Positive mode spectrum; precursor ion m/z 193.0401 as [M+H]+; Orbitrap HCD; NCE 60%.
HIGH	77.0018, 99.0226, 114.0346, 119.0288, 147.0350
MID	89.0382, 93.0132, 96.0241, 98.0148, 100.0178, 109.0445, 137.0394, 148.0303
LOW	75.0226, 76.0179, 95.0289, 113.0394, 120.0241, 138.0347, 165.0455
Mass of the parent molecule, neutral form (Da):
192.0335
PRECURSOR_FORMULA:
C9H6FN2O2+
Major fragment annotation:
147.0350 C8H4FN2+, 109.0445 C7H6F+
Annotate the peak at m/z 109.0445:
C7H6F+
Can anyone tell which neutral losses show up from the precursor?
CH2O2 (formic acid (or H2O + CO)) to 147.0350
Are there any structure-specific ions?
109.0445 = fluorobenzyl
So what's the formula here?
C9H5FN2O2
From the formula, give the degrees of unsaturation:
8
Which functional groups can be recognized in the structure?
carboxylic acid, benzene ring, aryl fluoride
Annotated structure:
O=C(O)c1cc2ccc(F)cc2nn1
